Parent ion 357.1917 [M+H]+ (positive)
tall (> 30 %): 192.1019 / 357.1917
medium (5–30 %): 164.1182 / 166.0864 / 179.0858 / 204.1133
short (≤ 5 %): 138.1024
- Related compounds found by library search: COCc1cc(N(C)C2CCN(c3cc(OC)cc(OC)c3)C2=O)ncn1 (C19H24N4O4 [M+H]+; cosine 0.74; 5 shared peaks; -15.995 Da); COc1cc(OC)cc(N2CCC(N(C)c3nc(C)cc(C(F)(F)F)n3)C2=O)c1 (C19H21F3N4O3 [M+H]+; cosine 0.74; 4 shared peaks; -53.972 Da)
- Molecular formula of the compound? C19H24N4O3
- Please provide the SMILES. c1(N2CCC(N(C)c3nc(C)cc(C)n3)C2=O)cc(OC)cc(OC)c1
- Which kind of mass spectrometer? Orbitrap ID-X
- CE: 20% (normalized)
